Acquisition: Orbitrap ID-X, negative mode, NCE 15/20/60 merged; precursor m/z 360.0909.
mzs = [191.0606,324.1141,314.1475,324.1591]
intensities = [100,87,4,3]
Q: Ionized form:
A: [M+Cl]-
Q: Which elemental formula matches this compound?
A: C21H15N3O
Q: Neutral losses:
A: ClH (hydrogen chloride) to 324.1141
Q: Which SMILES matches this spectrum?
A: Cc1ccccc1NC(=O)c1cc(C#N)c2c3ccccc3ccn12
